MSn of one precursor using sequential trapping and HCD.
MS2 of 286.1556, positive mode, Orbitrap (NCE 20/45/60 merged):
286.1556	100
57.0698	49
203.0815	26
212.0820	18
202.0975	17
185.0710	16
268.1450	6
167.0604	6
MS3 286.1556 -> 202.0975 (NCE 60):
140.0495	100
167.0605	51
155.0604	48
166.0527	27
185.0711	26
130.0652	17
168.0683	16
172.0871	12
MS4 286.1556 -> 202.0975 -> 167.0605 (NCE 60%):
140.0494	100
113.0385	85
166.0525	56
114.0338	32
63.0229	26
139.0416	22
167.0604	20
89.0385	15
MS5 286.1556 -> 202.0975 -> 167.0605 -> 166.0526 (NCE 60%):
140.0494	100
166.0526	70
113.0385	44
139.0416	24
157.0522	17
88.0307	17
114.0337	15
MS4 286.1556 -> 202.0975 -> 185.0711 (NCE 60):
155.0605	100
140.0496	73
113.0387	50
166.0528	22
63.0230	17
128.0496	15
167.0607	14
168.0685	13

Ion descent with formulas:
C16H20N3O2+ -(C5H8O)-> C11H12N3O+ -(H5NO)-> C11H7N2+ -(H)-> C11H6N2+
C16H20N3O2+ -(C5H8O)-> C11H12N3O+ -(H3N)-> C11H9N2O+
- Ion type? [M+H]+
- Formula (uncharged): C16H19N3O2
- Proposed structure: CC(C)(C)C(=O)Nc1ccc(-c2cc(CO)ccn2)cn1
